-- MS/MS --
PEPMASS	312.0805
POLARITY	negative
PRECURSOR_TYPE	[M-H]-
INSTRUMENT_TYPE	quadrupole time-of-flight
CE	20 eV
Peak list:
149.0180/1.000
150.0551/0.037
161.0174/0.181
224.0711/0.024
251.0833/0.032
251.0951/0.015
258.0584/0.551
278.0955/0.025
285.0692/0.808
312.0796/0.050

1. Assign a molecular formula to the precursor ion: C16H14N3O2S-
2. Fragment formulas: 285.0692 C15H13N2O2S-; 258.0584 C14H12NO2S-; 149.0180 C7H5N2S-
3. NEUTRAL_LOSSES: CHN (hydrogen cyanide) to 285.0692
4. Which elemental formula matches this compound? C16H15N3O2S
5. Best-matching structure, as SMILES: Cc1ccc(C(=O)N2CCc3c(sc(N)c3C#N)C2)cc1O
6. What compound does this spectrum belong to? 2-amino-6-(3-hydroxy-4-methylbenzoyl)-4H,5H,6H,7H-thieno[2,3-c]pyridine-3-carbonitrile
